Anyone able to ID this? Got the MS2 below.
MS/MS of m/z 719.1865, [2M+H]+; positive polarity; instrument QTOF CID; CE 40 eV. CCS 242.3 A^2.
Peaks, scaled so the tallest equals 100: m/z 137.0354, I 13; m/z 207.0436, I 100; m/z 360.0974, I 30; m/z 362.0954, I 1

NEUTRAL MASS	359.0893
FORMULA	C15H13F4N3O3
RDBE	9
GROUPS	amide, methoxy, benzene ring, pyrazole, trifluoromethyl, aryl fluoride
SMILES	COc1ccc(C(NC(=O)c2cc3n(n2)CCO3)C(F)(F)F)cc1F
